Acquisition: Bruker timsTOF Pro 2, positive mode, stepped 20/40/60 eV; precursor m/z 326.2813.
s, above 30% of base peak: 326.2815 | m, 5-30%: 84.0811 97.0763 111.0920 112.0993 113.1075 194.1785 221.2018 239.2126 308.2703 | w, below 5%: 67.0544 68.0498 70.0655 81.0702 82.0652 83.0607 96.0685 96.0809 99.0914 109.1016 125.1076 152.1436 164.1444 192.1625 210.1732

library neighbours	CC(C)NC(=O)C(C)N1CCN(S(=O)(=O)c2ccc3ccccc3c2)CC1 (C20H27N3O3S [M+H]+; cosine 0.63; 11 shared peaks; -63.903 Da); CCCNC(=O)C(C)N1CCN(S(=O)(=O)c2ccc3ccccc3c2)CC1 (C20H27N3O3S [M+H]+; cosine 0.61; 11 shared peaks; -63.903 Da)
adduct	[M+H]+
candidate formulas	C18H35N3O2 (+3.4 ppm), C13H33F2N7 (-7.8 ppm), C11H32FN9O (+8.1 ppm), C23H35N (-9.0 ppm)
formula	C18H35N3O2
smiles	CC1CCC(O)(CN2CCN(C(C)C(=O)NC(C)C)CC2)CC1
name	2-{4-[(1-hydroxy-4-methylcyclohexyl)methyl]piperazin-1-yl}-N-(propan-2-yl)propanamide
